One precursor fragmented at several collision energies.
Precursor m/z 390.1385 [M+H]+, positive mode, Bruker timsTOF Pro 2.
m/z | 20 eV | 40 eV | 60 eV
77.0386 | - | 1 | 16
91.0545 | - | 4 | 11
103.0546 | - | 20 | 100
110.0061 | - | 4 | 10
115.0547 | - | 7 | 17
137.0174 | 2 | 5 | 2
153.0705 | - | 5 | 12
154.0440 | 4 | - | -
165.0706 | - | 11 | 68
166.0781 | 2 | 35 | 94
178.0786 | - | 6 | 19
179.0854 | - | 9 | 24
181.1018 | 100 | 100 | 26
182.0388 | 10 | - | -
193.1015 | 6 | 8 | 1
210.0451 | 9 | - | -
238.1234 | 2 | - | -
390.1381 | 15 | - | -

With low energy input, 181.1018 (C14H13+) is the prominent product ion; with high energy input, 103.0546 (C8H7+) is.
{"formula": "C21H19N5OS", "smiles": "c1ccccc1C(Cc1ccccc1)NC(=O)Cn1nnc(-c2cccs2)n1", "name": "N-(1,2-diphenylethyl)-2-[5-(thiophen-2-yl)-2H-1,2,3,4-tetrazol-2-yl]acetamide"}
